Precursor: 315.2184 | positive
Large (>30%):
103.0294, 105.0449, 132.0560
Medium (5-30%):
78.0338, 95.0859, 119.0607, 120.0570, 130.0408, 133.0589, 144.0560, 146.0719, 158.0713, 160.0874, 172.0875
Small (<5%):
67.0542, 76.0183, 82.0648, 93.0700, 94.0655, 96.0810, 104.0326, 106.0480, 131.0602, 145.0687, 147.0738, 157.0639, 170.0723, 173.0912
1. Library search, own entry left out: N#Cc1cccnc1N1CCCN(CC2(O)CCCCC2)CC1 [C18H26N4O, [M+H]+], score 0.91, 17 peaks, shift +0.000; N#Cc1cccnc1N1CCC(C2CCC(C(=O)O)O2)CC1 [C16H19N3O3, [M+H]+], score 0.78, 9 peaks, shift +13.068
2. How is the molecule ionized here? [M+H]+
3. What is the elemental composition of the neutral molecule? C18H26N4O
4. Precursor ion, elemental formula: C18H27N4O+
5. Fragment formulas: 172.0875 C10H10N3+, 146.0719 C8H8N3+, 132.0560 C7H6N3+, 105.0449 C6H5N2+, 103.0294 C6H3N2+
6. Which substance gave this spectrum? 2-{4-[(5,5-dimethyloxolan-2-yl)methyl]-1,4-diazepan-1-yl}pyridine-3-carbonitrile
7. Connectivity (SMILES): CC1(C)CCC(CN2CCCN(c3ncccc3C#N)CC2)O1
8. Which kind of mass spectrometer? Bruker timsTOF Pro 2
9. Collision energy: 60 eV
10. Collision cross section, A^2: 171.9
